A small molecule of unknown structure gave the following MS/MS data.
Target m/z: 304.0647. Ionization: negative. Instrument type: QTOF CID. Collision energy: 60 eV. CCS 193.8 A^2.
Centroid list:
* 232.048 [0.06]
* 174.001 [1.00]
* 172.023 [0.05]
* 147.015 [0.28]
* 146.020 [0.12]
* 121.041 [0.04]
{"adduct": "[M-H]-", "formula": "C15H15NO4S", "smiles": "COC1(C(=O)Nc2ccc3sc(C(=O)O)cc3c2)CCC1"}
